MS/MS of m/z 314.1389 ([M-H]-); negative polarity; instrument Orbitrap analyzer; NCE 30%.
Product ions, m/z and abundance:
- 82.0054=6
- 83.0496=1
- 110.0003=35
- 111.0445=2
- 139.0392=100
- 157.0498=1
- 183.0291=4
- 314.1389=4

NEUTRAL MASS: 315.1471
FORMULA: C18H21NO4
SMILES: CCCCc1ccc(NC(=O)c2cc(=O)c(OCC)co2)cc1
